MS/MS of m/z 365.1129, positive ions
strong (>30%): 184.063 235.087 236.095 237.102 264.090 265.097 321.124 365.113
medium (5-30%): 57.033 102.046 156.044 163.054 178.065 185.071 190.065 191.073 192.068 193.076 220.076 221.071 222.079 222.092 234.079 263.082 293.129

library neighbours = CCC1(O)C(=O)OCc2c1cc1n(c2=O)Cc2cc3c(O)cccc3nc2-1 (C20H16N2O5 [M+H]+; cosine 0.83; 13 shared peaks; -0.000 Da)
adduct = [M+H]+
formula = C20H16N2O5
class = Camptothecins
np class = Alkaloids / Tryptophan alkaloids / Pyrroloquinoline alkaloids
smiles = C(C)C1(O)C(=O)OCc2c1cc1n(c2=O)Cc2cc3cc(O)ccc3nc2-1
name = 10-Hydroxycamptothecin
main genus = Camptotheca
instrument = Orbitrap ID-X, MSn scans merged into one pseudo-MS2
collision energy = NCE 20/40/45/60 merged
